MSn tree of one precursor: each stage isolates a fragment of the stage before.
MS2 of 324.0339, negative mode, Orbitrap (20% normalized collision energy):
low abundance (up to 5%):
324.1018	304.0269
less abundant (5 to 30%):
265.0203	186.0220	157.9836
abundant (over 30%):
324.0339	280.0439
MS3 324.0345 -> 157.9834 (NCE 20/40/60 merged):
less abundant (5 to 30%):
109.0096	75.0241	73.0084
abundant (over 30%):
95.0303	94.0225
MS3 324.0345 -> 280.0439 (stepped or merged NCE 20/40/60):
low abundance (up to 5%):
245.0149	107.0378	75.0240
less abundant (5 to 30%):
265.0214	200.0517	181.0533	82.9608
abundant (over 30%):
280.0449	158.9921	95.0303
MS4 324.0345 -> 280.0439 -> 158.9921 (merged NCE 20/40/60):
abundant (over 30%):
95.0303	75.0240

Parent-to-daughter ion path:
C14H11FNO5S- -(CO2)-> C13H11FNO3S- -(C7H7NO)-> C6H4FO2S-
In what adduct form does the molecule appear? [M-H]-. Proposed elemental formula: C14H12FNO5S. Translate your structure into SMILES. COc1ccccc1NS(=O)(=O)c1cc(C(=O)O)ccc1F.
